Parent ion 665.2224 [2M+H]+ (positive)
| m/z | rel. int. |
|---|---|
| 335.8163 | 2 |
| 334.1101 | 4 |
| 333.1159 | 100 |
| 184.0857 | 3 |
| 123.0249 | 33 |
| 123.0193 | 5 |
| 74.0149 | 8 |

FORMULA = C19H13FN4O
NAME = 4-fluoro-N-{2-phenylimidazo[1,2-a]pyrimidin-3-yl}benzamide
SMILES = O=C(Nc1c(-c2ccccc2)nc2ncccn12)c1ccc(F)cc1
INSTRUMENT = Bruker timsTOF Pro 2
COLLISION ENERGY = 60 eV
CCS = 249.2
